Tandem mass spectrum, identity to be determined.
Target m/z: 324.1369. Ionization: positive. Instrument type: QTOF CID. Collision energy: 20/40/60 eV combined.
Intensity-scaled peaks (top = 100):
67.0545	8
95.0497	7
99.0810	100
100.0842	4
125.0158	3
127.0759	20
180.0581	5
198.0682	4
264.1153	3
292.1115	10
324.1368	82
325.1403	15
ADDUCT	[M+H]+
FORMULA	C17H22ClNO3
SMILES	COCC1(C(=O)N2CCOC(c3cccc(Cl)c3)C2)CCC1
NAME	2-(3-chlorophenyl)-4-[1-(methoxymethyl)cyclobutanecarbonyl]morpholine
